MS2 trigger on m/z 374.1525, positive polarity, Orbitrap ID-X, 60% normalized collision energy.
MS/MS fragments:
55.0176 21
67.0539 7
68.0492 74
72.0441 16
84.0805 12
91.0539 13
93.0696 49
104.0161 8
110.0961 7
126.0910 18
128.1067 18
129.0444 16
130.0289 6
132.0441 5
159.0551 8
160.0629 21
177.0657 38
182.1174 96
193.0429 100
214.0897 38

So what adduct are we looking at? [M+H]+. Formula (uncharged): C19H23N3O3S. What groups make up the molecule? amide, alcohol, thioether, benzene ring, piperidine, pyrrolidine, pyrimidine. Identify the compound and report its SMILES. O=C(CCSCc1nc(=O)c2ccccc2[nH]1)N1C2CCC1CC(O)C2. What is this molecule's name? 2-{[(3-{3-hydroxy-8-azabicyclo[3.2.1]octan-8-yl}-3-oxopropyl)sulfanyl]methyl}-3,4-dihydroquinazolin-4-one.
